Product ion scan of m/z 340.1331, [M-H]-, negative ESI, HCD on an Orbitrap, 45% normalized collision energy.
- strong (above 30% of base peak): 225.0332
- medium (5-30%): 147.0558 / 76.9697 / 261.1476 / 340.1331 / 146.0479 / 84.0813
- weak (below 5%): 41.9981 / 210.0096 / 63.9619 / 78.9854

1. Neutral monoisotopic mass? 341.1409
2. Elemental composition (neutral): C15H23N3O4S
3. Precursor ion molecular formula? C15H22N3O4S-
4. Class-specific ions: 41.9981 = cyanate
5. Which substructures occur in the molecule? aniline nitrogen; sulfonamide; urea; benzene ring
6. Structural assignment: O=C(NCc1cccc(NS(C)(=O)=O)c1)N1CCCOC(C)C1
